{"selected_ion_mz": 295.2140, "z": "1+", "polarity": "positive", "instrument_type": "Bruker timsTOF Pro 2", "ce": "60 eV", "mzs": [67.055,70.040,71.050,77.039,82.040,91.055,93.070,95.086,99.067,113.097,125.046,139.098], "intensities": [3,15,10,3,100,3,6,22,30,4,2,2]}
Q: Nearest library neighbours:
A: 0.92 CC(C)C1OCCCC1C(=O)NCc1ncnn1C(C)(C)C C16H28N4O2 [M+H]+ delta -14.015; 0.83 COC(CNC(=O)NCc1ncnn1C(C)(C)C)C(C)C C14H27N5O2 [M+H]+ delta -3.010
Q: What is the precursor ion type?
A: [M+H]+
Q: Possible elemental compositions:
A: C12H27FN4O3 (0.0 ppm), C14H31ClN2O2 (-2.3 ppm), C15H26N4O2 (+3.9 ppm), C14H30O6 (+8.4 ppm), C8H23FN10O (+9.1 ppm); 11 CHNOPSFCl formulas within 10 ppm
Q: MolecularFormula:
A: C15H26N4O2
Q: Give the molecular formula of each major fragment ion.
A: 99.067 C3H7N4+, 95.086 C7H11+, 82.040 C3H4N3+, 71.050 C4H7O+, 70.040 C2H4N3+
Q: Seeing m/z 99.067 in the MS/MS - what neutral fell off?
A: C12H20O2
Q: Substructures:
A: amide
Q: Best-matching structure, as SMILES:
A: CCC1OCCCC1C(=O)NCc1ncnn1C(C)(C)C
Q: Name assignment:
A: N-[(1-tert-butyl-1H-1,2,4-triazol-5-yl)methyl]-2-ethyloxane-3-carboxamide
